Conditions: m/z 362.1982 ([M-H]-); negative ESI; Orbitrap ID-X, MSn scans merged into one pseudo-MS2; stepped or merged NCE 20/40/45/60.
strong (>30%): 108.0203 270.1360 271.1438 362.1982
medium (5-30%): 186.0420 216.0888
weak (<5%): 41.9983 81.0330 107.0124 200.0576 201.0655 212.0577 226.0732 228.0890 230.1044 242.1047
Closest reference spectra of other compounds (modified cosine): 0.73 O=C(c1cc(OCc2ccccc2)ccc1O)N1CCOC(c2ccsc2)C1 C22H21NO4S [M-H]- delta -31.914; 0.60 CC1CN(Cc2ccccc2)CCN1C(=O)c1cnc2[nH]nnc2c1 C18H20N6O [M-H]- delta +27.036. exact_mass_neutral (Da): 363.2059. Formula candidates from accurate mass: C21H33NS2 (+0.1 ppm), C21H25N5O (-1.2 ppm), C16H25F4N5 (+2.4 ppm); 15 CHNOPSFCl formulas within 5 ppm. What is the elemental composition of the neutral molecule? C21H25N5O. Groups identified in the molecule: amide, benzene ring, pyrazole. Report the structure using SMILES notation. Cn1cc(C(=O)Nc2cnn(Cc3ccccc3)c2)c(C2CCCCC2)n1. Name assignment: N-(1-benzyl-1H-pyrazol-4-yl)-3-cyclohexyl-1-methyl-1H-pyrazole-4-carboxamide.
